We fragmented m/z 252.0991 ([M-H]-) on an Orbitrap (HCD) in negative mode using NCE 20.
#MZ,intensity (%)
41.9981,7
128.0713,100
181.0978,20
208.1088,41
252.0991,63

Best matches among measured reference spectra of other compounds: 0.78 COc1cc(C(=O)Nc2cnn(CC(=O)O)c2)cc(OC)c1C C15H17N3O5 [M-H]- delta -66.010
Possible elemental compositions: C11H15N3O4 (+0.5 ppm), C11H21ClFNS (-1.4 ppm), C6H16ClN7O2 (+3.9 ppm), C8H16FN3O5 (-4.0 ppm), C12H11N7 (-4.8 ppm); 6 CHNOPSFCl formulas within 5 ppm
What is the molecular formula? C11H15N3O4
Losses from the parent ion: CO2 (carbon dioxide) to 208.1088
In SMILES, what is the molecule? O=C(O)Cn1cc(NC(=O)C2CCCCO2)cn1
